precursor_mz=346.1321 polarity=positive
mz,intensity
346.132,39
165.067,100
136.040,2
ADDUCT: [M+H]+
CANDIDATE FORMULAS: C18H20ClN3O2 (+1.2 ppm), C13H25F2NO3S2 (+1.3 ppm), C10H21F2N5O4S (-9.9 ppm); 64 CHNOPSFCl formulas within 10 ppm
FORMULA: C18H20ClN3O2
FRAGMENTS: 165.067 C8H9N2O2+
SMILES: Cc1nn(C)c(=O)c(C(=O)N2CC(C)(C)c3c(Cl)cccc32)c1C
INSTRUMENT: Bruker timsTOF Pro 2
COLLISION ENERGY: 20 eV
CCS: 177.4
